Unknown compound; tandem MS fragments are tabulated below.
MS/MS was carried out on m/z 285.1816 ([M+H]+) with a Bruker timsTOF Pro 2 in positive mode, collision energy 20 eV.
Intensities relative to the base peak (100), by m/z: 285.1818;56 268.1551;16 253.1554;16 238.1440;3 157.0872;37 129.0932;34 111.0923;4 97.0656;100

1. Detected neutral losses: H3N (ammonia) to 268.1551, CH4O (methanol) to 253.1554
2. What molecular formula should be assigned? C14H24N2O4
3. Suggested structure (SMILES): COCC1(C(=O)N2CCCC(C(N)=O)C2)CCOCC1
